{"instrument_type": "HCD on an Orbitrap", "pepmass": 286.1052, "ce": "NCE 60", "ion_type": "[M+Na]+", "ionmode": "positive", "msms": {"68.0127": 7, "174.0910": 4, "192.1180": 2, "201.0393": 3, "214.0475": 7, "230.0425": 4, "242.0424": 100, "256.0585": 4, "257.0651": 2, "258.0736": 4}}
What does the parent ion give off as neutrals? C2H4 (ethylene) to 258.0736
Which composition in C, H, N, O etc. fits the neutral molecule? C14H17NO4
Predicted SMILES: CC(C)(C)OC(=O)N1Cc2ccccc2C1C(=O)O
